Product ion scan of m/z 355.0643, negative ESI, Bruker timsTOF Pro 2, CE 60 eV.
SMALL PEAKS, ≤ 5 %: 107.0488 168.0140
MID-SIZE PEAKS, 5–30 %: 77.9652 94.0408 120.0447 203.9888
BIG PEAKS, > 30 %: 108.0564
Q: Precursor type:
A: [M-H]-
Q: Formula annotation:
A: C14H17ClN4O3S
Q: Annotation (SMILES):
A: Cc1cccc(Cl)c1S(=O)(=O)NCC1CCC(c2ncn[nH]2)O1
